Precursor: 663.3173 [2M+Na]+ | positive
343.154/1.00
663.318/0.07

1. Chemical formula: C19H20N4O
2. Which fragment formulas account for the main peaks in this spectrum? 343.154 C19H20N4NaO+
3. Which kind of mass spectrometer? Bruker timsTOF Pro 2
4. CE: 20 eV
5. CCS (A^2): 260.3
